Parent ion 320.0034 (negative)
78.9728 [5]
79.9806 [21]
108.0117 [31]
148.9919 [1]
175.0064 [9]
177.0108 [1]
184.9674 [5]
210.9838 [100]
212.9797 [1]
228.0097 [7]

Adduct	[M-H]-
Formula	C11H13Cl2N3O2S
Groups	sulfonamide; benzene ring; imidazole; aryl chloride
Smiles	CCS(=O)(=O)NC(C)c1nc2cc(Cl)c(Cl)cc2[nH]1
Instrument	Bruker timsTOF Pro 2
Collision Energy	40 eV
Ccs	176.2
